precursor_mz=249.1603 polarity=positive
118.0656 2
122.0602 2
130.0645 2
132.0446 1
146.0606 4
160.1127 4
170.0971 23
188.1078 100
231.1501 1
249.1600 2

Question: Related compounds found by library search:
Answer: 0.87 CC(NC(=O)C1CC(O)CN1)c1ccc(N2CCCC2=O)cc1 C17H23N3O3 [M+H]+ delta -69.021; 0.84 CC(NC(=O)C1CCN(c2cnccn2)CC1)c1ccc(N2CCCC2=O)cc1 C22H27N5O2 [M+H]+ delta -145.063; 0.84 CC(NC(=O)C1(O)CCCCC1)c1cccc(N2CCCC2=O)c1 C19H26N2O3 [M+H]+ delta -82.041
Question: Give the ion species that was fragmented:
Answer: [M+H]+
Question: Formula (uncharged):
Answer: C14H20N2O2
Question: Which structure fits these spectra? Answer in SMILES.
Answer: C=CCCCNc1ccccc1C(=O)NCCO
Question: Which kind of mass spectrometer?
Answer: Bruker timsTOF Pro 2
Question: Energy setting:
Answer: 20 eV
Question: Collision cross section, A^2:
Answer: 159.3
